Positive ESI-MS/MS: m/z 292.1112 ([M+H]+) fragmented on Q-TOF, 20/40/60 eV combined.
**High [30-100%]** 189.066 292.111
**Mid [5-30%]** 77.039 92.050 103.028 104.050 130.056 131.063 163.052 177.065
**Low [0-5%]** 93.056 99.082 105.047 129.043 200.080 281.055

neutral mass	291.1041
formula	C14H17N3O2S
rdbe	8
smiles	COC(=O)c1cccn2cc(CN3CCSCC3)nc12
